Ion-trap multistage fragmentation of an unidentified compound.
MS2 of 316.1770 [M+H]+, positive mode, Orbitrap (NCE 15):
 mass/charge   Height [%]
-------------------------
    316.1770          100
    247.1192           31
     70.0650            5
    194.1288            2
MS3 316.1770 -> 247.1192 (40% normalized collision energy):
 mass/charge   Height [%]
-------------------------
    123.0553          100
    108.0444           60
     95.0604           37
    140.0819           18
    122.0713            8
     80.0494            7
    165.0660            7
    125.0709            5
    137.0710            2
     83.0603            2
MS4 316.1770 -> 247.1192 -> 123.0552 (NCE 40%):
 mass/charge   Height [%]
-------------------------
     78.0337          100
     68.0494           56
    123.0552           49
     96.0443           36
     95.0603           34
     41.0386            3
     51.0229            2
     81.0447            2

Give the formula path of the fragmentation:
C16H22N5O2+ -(C4H7N)-> C12H15N4O2+ -(C6H8N2O)-> C6H7N2O+
Formula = C16H21N5O2
Smiles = Cc1cnn(CC(=O)NCc2ccncc2OC2CCNC2)c1
Name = 2-(4-methyl-1H-pyrazol-1-yl)-N-({3-[(3S)-pyrrolidin-3-yloxy]pyridin-4-yl}methyl)acetamide
